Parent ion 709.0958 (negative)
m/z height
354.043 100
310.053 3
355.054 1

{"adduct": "[2M-H]-", "formula": "C13H13F4NO4S", "smiles": "Cc1cccc(S(=O)(=O)N2CC(C(=O)O)C(C(F)(F)F)C2)c1F", "instrument": "Bruker timsTOF Pro 2", "collision_energy": "20 eV", "ccs": "224.3"}
